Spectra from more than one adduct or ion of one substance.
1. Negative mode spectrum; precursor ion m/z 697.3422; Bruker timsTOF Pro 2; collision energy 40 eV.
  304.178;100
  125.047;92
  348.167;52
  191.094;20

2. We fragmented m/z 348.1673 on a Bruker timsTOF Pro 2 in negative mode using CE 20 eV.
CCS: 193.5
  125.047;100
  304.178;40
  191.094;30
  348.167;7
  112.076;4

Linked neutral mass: 349.1747 from 697.3422 as [2M-H]-; 349.1746 from 348.1673 as [M-H]-
Suggest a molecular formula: C16H23N5O4. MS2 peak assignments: from the [M-H]- precursor, 304.178 C15H22N5O2-, 191.094 C9H11N4O-, 125.047 C4H5N4O-, 112.076 C6H10NO-. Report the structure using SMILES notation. C1CN(C(=O)C2(C(=O)O)CC2(C)C)CCC1n1cnc(C(N)=O)c1N.
